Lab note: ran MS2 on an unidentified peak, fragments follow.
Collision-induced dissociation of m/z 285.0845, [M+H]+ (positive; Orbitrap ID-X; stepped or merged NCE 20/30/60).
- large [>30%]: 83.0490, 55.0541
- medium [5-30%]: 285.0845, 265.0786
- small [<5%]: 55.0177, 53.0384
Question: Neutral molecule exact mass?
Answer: 284.0773
Question: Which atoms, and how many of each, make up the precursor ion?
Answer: C13H12F3N2O2+
Question: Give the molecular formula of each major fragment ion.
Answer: 265.0786 C13H11F2N2O2+, 55.0541 C4H7+
Question: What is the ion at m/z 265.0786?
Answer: C13H11F2N2O2+
Question: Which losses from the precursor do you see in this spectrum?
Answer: FH (hydrogen fluoride) to 265.0786
Question: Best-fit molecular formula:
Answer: C13H11F3N2O2
Question: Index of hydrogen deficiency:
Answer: 8
Question: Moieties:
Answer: benzene ring; trifluoromethyl
Question: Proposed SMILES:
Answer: CC1CC1c1nc(-c2ccccc2OC(F)(F)F)no1
Question: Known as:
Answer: 5-(2-methylcyclopropyl)-3-[2-(trifluoromethoxy)phenyl]-1,2,4-oxadiazole
